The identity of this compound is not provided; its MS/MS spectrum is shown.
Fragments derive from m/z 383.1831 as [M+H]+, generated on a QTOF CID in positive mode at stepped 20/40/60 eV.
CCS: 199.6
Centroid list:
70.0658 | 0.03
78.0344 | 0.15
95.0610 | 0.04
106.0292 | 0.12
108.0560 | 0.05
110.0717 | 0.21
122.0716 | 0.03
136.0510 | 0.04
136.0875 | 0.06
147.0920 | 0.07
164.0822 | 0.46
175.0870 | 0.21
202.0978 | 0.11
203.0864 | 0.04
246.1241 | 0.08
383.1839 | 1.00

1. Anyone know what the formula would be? C19H22N6O3
2. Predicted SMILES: Cn1cc(N2CCC(NC(=O)c3cccc(C(=O)N4CCCC4)n3)C2=O)cn1
